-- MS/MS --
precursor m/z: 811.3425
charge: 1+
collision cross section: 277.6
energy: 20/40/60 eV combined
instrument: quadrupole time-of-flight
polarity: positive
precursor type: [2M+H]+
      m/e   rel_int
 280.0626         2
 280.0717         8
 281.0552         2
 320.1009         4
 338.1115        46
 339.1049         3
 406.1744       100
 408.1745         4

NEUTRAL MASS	405.1664
FORMULA	C21H22F3N3O2
GROUPS	amide; benzene ring; trifluoromethyl
SMILES	C=CCN(C(=O)c1nn(-c2ccccc2C(F)(F)F)c(C)cc1=O)C1CCCC1
